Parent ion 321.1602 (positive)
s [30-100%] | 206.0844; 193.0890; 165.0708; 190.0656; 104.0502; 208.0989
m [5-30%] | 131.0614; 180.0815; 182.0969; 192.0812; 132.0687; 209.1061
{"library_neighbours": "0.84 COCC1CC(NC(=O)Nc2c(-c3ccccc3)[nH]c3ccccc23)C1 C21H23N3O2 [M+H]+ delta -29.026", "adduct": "[M+H]+", "formula": "C20H20N2O2", "precursor_ion": "C20H21N2O2+", "fragments": "208.0989 C14H12N2+; 206.0844 C14H10N2+; 193.0890 C14H11N+; 190.0656 C14H8N+; 131.0614 C8H7N2+", "smiles": "O=C(Nc1c(-c2ccccc2)[nH]c2ccccc12)C(O)C1CCC1", "instrument": "Bruker timsTOF Pro 2", "collision_energy": "60 eV", "ccs": "177.1"}
